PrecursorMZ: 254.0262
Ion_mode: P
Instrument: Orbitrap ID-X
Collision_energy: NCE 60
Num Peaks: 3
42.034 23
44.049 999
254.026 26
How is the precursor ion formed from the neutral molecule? [M+H]+. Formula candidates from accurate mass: C9H8ClN5S (+0.1 ppm), C7H4FN7OS (+2.8 ppm), C6H9ClFN5OS (-4.4 ppm), C6H6ClF2N5O2 (+4.4 ppm); 12 CHNOPSFCl formulas within 5 ppm. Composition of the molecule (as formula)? C9H8ClN5S. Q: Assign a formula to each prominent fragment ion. 44.049 C2H6N+. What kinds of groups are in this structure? aniline nitrogen, guanidine, benzene ring, aryl chloride. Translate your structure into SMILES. Clc1ccc2nsnc2c1NC1=NCCN1. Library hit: tizanidine.
